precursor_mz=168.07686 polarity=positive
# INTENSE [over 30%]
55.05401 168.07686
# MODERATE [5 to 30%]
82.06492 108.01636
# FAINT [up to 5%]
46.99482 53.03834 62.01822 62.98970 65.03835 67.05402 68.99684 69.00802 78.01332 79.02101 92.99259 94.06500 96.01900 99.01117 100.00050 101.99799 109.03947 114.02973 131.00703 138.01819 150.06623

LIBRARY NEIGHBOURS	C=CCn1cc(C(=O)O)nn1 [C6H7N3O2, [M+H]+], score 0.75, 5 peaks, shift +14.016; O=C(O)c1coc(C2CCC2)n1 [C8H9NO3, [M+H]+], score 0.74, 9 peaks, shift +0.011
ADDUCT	[M+H]+
FORMULA	C7H9N3O2
FRAGMENTS	55.05401 C4H7+; 53.03834 C4H5+
GROUPS	carboxylic acid
SMILES	O=C(O)c1cn(C2CCC2)nn1
INSTRUMENT	Orbitrap ID-X, MSn scans merged into one pseudo-MS2
COLLISION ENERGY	stepped or merged NCE 20/30/40/60
